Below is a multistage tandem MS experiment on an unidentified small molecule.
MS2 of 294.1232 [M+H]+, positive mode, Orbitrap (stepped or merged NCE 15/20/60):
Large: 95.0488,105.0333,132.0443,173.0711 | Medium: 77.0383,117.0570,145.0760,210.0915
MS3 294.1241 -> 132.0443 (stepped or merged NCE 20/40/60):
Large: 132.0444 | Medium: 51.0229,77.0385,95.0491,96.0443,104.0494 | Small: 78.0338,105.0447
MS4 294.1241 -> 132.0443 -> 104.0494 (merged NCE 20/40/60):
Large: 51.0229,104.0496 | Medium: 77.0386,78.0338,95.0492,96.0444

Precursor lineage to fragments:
C17H16N3O2+ -(C9H10N2O)-> C8H6NO+ -(CO)-> C7H6N+
formula: C17H15N3O2
smiles: Cc1noc(C(NC(=O)c2ccccc2)c2ccccc2)n1
